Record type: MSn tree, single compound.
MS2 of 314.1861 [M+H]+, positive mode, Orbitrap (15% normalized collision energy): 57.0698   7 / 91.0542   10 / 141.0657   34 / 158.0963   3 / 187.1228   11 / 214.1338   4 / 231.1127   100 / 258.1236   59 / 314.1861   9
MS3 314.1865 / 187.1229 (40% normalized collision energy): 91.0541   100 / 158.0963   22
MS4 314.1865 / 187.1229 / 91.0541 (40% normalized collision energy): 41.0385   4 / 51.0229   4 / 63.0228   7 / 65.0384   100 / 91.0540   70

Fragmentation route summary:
C18H24N3O2+, minus C6H9NO2 gives C12H15N2+, minus C5H8N2 gives C7H7+
{"formula": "C18H23N3O2", "smiles": "CC(C)(C)OC(=O)N1CC2CC1C(C#N)N2Cc1ccccc1"}
